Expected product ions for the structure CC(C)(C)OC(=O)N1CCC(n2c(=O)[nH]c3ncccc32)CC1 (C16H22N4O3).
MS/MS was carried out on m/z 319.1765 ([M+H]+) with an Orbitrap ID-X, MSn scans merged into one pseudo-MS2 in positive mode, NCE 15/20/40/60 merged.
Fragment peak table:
56.0494   15.8, 78.0337   6.6, 81.0447   11.5, 82.0287   7.7, 84.0806   28.5,
93.0447   10.4, 108.0556   9.7, 136.0504   100.0, 174.0662   28.6, 219.1242   30.5,
245.1034   62.5, 263.1140   99.3
